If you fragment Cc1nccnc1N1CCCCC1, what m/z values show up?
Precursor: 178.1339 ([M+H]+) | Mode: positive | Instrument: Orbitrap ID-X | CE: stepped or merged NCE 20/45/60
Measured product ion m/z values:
[42.0338,6]
[54.0337,4]
[56.0494,3]
[68.0493,6]
[69.0445,3]
[84.0805,25]
[95.0601,56]
[122.0711,3]
[178.1341,100]
